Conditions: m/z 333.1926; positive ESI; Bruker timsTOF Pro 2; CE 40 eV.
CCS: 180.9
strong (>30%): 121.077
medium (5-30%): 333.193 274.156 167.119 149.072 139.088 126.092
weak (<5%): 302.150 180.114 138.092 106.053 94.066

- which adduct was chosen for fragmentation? [M+H]+
- Which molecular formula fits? C17H24N4O3
- Output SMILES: CNC(=O)C12CCOCC1CN(C(=O)c1cc(N(C)C)ccn1)C2
